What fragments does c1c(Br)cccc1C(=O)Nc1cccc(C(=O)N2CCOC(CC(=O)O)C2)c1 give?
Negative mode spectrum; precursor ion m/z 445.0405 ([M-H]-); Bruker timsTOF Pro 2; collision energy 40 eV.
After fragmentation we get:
ProductMz;I;assignment
78.9182;25;Br-
118.0304;3;C7H4NO-
162.0197;20;
205.0625;2;C10H9N2O3-
272.9789;5;
273.9865;29;C13H9BrNO-
317.9769;38;
361.0183;7;C16H14BrN2O3-
401.0498;100;C19H18BrN2O3-
445.0395;12;C20H18BrN2O5-
CCS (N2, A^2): 194.2
